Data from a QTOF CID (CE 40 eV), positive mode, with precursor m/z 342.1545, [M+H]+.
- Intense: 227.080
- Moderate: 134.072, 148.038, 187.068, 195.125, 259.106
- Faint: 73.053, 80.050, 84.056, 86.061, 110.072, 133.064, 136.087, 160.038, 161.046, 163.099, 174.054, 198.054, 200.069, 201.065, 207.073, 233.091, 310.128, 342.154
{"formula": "C15H18F3N5O", "groups": "methoxy, tertiary amine, pyridine, pyrrolidine, trifluoromethyl", "smiles": "COC1CC(c2nc(C)n[nH]2)N(Cc2ncccc2C(F)(F)F)C1"}
